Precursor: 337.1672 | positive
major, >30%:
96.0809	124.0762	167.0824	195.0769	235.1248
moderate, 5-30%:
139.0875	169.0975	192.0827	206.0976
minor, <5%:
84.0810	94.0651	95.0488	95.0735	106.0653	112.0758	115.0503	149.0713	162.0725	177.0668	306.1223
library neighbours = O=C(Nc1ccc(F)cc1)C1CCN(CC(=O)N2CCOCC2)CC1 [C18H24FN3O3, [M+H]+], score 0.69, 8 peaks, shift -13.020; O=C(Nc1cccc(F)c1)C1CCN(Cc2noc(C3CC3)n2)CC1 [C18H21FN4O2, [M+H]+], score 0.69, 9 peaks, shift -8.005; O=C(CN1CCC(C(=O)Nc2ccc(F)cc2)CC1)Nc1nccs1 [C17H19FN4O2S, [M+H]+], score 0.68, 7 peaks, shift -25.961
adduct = [M+H]+
neutral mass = 336.1598
candidate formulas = C16H21FN4O3 (+0.5 ppm), C16H29FO2S2 (+1.9 ppm), C13H25ClF4N2O (+2.3 ppm), C12H25F4N2O2P (+2.8 ppm), C19H28OS2 (+5.3 ppm); 41 CHNOPSFCl formulas within 10 ppm
formula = C16H21FN4O3
rdbe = 8
smiles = CNC(=O)NC(=O)CN1CCC(C(=O)Nc2ccc(F)cc2)CC1
instrument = Bruker timsTOF Pro 2
collision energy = 40 eV
ccs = 185.5
